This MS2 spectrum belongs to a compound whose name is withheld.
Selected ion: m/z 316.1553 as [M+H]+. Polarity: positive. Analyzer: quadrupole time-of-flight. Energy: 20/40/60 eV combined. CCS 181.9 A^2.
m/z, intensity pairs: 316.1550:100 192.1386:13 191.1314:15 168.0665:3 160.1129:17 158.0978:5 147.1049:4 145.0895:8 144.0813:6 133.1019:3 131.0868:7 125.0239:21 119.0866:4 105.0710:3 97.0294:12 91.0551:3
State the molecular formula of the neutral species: C18H21NO4
Propose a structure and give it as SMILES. Cc1ccc(C2CN(Cc3cc(=O)c(O)co3)CCO2)c(C)c1
